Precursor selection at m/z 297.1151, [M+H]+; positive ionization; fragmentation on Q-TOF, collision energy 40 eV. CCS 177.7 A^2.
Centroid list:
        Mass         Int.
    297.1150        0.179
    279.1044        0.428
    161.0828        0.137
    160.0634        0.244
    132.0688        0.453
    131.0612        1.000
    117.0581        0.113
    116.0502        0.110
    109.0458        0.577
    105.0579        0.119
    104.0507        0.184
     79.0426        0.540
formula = C16H13FN4O
smiles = O=C(Cc1ccc(F)cc1)Nc1cc(-c2ccncc2)n[nH]1
name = 2-(4-fluorophenyl)-N-[3-(pyridin-4-yl)-1H-pyrazol-5-yl]acetamide
